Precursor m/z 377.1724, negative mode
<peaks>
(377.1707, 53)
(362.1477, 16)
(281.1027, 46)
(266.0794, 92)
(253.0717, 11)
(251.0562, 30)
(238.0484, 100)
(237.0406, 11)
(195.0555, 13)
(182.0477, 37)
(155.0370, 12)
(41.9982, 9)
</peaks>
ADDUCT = [M-H]-
CANDIDATE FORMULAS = C25H24F2O (+0.4 ppm), C20H22N6O2 (-2.0 ppm), C21H31O2PS (+3.8 ppm), C12H29ClF2N6OS (+4.4 ppm); 42 CHNOPSFCl formulas within 5 ppm
FORMULA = C20H22N6O2
RDBE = 13
SMILES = n1(CC)nccc1C(=O)Nc1cc(-c2cc3c(OC)cccc3n2CC)[nH]n1
NAME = 1-ethyl-N-[3-(1-ethyl-4-methoxy-1H-indol-2-yl)-1H-pyrazol-5-yl]-1H-pyrazole-5-carboxamide
INSTRUMENT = Orbitrap ID-X, MSn scans merged into one pseudo-MS2
COLLISION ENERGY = NCE 20/40/45/60 merged
